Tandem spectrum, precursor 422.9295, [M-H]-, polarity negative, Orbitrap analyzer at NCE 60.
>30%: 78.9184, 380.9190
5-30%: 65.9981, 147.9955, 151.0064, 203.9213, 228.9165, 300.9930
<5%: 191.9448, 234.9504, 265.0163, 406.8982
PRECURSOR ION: C17H10BrCl2N2O2-
FORMULA: C17H11BrCl2N2O2
SMILES: CC(=O)c1c(Nc2ccc(Cl)cc2)[nH]c2c(Br)ccc(Cl)c2c1=O
